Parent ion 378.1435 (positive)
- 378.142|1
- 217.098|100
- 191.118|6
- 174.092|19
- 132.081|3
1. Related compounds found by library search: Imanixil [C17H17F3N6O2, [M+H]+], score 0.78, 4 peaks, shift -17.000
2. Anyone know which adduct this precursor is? [M+H]+
3. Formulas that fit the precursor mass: C19H18F3N3O2 (+2.9 ppm), C19H21F2N3OS (-3.0 ppm), C17H15N9O2 (+3.6 ppm), C12H15F4N9O (+7.0 ppm); 104 CHNOPSFCl formulas within 10 ppm
4. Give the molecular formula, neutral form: C19H18F3N3O2
5. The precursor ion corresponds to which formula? C19H19F3N3O2+
6. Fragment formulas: 217.098 C12H13N2O2+, 191.118 C11H15N2O+, 174.092 C11H12NO+
7. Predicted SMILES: CC(=O)Nc1cccc2c1CCN(C(=O)Nc1ccc(C(F)(F)F)cc1)C2
8. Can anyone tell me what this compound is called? 5-acetamido-N-[4-(trifluoromethyl)phenyl]-1,2,3,4-tetrahydroisoquinoline-2-carboxamide
9. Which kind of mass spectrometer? Bruker timsTOF Pro 2
10. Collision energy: 20 eV
11. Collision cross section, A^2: 187.0
